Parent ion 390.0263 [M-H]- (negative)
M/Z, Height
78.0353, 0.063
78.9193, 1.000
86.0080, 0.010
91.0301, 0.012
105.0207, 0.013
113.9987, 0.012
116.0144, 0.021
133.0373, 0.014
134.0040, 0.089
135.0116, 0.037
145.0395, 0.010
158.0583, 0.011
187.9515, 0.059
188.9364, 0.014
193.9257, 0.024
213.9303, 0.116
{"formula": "C17H15BrFN3O2", "precursor_ion": "C17H14BrFN3O2-", "fragments": "187.9515 C6H4BrFN-; 134.0040 C7HFNO-; 78.9193 Br-; 78.0353 C5H4N-", "diagnostic_ions": "78.9193 = bromide", "groups": "amide; benzene ring; pyridine; pyrrolidine; aryl fluoride; aryl bromide", "smiles": "O=C(Nc1ccc(Br)c(F)c1)c1cccc(C(=O)N2CCCC2)n1", "instrument": "Bruker timsTOF Pro 2", "collision_energy": "60 eV", "ccs": "186.3"}
